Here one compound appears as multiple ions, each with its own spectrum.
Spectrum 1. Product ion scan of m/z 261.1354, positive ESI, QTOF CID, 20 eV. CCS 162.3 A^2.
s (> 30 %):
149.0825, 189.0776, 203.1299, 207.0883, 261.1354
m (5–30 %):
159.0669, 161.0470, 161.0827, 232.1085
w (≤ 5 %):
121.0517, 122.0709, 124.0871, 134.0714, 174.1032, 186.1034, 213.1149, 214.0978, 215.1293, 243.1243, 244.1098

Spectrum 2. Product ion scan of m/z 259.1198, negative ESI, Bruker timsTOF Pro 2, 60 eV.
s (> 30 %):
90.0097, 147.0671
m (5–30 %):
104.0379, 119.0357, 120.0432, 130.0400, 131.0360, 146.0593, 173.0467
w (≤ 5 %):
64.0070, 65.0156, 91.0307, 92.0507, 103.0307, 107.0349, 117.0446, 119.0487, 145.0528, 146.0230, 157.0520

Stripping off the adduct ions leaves 260.1281 from 261.1354 as [M+H]+; 260.1271 from 259.1198 as [M-H]-.
- Candidate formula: C13H16N4O2
- Exercise: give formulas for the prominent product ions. from the [M+H]+ precursor, 207.0883 C9H11N4O2+, 203.1299 C11H15N4+, 189.0776 C9H9N4O+, 161.0827 C8H9N4+, 149.0825 C7H9N4+
- Structure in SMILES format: c1(C#N)c(C2CC2)n[nH]c1NC(=O)COCC1CC1
